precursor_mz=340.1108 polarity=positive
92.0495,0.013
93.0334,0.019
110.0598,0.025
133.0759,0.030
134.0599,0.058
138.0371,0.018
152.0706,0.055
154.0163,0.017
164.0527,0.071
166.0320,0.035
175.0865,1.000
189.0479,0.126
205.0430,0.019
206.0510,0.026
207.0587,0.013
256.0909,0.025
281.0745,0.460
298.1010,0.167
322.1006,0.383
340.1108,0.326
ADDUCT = [M+H]+
NEUTRAL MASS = 339.1041
CANDIDATE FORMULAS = C18H17N3O2S (-1.8 ppm), C12H20Cl2FN5O (+1.9 ppm), C18H14F5N (-3.3 ppm); 37 CHNOPSFCl formulas within 5 ppm
FORMULA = C18H17N3O2S
SMILES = c12sc3nc(C)nc(Oc4cccc(NC(C)=O)c4)c3c1CCC2
INSTRUMENT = Orbitrap ID-X
COLLISION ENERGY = 45% (normalized)
